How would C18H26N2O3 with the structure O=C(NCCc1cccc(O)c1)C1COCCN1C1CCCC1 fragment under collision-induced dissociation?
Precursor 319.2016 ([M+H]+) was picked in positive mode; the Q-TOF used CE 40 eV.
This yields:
```text
productMz: 86.060 | y: 0.61 | ion: C4H8NO+
productMz: 121.065 | y: 0.07 | ion: C8H9O+
productMz: 138.092 | y: 0.03 | ion: C8H12NO+
productMz: 154.123 | y: 1.00 | ion: C9H16NO+
```
